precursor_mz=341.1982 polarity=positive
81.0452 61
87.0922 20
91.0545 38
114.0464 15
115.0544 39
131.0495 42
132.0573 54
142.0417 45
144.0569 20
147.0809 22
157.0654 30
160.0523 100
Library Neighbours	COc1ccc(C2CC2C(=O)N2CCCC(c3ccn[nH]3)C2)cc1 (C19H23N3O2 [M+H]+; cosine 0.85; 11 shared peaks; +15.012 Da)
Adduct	[M+H]+
Formula	C19H24N4O2
Fragments	160.0523 C8H6N3O+; 132.0573 C7H6N3+; 131.0495 C9H7O+; 115.0544 C9H7+; 81.0452 C4H5N2+
Rdbe	10
Smiles	C(=O)(C1CC1c1ccc(OC)cc1)N1CCN(Cc2cn[nH]c2)CC1
Instrument	Bruker timsTOF Pro 2
Collision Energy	60 eV
Ccs	192.5
